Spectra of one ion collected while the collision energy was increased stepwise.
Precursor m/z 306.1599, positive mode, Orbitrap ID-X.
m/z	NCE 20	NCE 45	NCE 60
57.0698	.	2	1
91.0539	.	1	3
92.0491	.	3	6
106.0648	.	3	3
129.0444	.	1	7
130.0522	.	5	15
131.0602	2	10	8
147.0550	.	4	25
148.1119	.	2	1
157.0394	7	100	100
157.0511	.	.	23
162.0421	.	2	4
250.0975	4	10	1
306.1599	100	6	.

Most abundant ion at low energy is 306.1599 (C19H20N3O+); at high energy it is 157.0394 (C9H5N2O+).
- What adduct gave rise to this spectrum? [M+H]+
- Predicted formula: C19H19N3O
- Identify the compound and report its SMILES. CCCCc1ccc(NC(=O)c2ccc3nccnc3c2)cc1
